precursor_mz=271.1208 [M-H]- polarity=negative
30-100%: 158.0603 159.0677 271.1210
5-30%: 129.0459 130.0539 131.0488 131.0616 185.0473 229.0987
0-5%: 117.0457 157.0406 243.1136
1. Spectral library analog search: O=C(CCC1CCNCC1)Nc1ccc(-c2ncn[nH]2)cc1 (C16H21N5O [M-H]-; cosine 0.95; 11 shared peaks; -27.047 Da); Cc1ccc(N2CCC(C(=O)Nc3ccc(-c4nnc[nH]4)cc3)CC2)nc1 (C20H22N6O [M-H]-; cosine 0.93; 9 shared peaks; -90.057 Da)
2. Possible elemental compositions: C6H18ClFN8O (+1.7 ppm), C14H16N4O2 (+2.8 ppm), C12H21N2O3P (-3.3 ppm), C10H21FO7 (+3.5 ppm), C11H20ClF3N2 (+5.0 ppm); 19 CHNOPSFCl formulas within 10 ppm
3. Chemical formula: C14H16N4O2
4. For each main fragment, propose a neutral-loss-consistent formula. 185.0473 C9H5N4O-, 159.0677 C8H7N4-, 158.0603 C10H8NO-
5. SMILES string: C1COCCC1C(=O)Nc1ccc(-c2nnc[nH]2)cc1
6. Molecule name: N-[4-(4H-1,2,4-triazol-3-yl)phenyl]oxane-4-carboxamide
7. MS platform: Bruker timsTOF Pro 2
8. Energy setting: 40 eV
9. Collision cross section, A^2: 169.7
